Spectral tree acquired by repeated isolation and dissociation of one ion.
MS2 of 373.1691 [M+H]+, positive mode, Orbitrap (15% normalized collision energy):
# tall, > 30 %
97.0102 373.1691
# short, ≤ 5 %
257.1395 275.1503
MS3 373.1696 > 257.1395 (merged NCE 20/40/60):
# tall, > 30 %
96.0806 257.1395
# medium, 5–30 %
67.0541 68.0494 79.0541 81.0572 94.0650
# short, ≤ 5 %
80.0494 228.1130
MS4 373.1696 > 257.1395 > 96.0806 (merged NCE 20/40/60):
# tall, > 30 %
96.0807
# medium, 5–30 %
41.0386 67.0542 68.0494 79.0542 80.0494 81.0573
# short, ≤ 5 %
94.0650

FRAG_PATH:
C19H25N4O2S+ -(C5H8OS)-> C14H17N4O+ -(C8H7N3O)-> C6H10N+
{"formula": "C19H24N4O2S", "smiles": "O=C(NCC1CCN(Cc2cccs2)CC1)c1cc(=O)[nH]c(C2CC2)n1"}
